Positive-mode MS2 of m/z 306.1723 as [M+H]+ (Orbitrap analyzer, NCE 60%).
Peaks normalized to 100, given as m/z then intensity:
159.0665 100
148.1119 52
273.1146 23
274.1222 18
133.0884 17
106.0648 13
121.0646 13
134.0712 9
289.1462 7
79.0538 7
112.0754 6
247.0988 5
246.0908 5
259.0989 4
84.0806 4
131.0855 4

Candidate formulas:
C15H28FNS2 (+1.0 ppm), C18H19N5 (+3.2 ppm), C14H27NO4S (-3.5 ppm), C12H21F2N5O2 (-4.3 ppm); 9 CHNOPSFCl formulas within 5 ppm
Formula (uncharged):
C18H19N5
Looking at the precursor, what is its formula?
C18H20N5+
Write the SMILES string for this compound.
CC(C)c1ccc(C2N=C(N)Nc3nc4ccccc4n32)cc1
